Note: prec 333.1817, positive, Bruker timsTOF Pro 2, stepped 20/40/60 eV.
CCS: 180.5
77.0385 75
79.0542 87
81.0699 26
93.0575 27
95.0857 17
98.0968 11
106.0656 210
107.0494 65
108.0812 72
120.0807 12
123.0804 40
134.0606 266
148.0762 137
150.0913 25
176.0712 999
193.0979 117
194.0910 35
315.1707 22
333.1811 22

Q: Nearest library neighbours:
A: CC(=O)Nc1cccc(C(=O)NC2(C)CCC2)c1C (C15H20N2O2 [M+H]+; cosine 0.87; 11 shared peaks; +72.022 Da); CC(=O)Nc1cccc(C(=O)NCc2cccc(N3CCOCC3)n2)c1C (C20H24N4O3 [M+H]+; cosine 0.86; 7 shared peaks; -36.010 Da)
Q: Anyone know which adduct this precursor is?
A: [M+H]+
Q: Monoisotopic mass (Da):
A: 332.1736
Q: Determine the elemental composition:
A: C18H24N2O4
Q: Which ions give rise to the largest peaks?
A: 176.0712 C10H10NO2+; 134.0606 C8H8NO+; 106.0656 C7H8N+
Q: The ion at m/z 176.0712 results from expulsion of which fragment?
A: C8H15NO2
Q: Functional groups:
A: carboxylic acid, amide, benzene ring
Q: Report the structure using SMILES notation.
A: CC(=O)Nc1cccc(C(=O)NC2(CC(=O)O)CCCCC2)c1C
